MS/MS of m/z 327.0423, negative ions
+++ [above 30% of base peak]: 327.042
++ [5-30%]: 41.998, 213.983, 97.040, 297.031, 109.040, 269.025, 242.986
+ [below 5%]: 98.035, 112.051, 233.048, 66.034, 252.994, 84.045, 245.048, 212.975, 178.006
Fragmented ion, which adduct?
[M-H]-
Mass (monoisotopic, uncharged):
328.0494
Possible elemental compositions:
C13H14Cl2N4O2 (+0.6 ppm), C11H15ClF6S (+2.6 ppm), C13H10F2N2O6 (-3.4 ppm); 52 CHNOPSFCl formulas within 5 ppm
Candidate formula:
C13H14Cl2N4O2
MS2 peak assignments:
297.031 C12H11Cl2N4O-, 213.983 C9H6Cl2NO-, 109.040 C5H5N2O-, 97.040 C4H5N2O-, 41.998 CNO-
Which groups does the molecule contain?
amide; alcohol; benzene ring; aryl chloride
Enter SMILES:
CC(NC(=O)Cn1cc(CO)nn1)c1ccc(Cl)cc1Cl
Which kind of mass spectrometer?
Orbitrap ID-X
Energy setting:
NCE 20%
